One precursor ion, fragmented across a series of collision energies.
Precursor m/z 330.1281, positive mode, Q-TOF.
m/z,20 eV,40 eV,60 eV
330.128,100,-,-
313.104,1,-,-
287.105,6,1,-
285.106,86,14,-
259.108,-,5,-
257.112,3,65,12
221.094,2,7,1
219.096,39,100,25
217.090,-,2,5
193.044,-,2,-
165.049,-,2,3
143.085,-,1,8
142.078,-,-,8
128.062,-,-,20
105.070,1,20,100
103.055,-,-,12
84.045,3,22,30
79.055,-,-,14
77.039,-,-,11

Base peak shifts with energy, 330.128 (C17H20N3O2S+) first, then 105.070 (C8H9+) at the top of the ramp.
Adduct: [M+H]+
Product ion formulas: 285.106 C16H17N2OS+; 257.112 C15H17N2S+; 219.096 C12H15N2S+; 105.070 C8H9+; 103.055 C8H7+; 84.045 C4H6NO+; 79.055 C6H7+; 77.039 C6H5+
What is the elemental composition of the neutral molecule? C17H19N3O2S
Elucidated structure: Cc1cccc(Cc2sc(NC(=O)C3CCC(=O)N3)nc2C)c1
